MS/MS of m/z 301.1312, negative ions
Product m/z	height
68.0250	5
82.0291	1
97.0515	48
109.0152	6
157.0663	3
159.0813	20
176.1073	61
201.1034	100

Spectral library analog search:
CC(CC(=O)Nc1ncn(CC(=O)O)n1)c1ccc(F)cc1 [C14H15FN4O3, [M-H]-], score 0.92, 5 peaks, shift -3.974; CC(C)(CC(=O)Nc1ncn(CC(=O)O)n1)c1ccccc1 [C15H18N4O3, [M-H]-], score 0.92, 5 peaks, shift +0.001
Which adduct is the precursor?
[M-H]-
MolecularFormula:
C15H18N4O3
Q: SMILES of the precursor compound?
Cc1ccc(CCC(=O)Nc2ncn(CC(=O)O)n2)c(C)c1
Instrument:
Bruker timsTOF Pro 2
Collision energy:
40 eV
CCS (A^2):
174.2
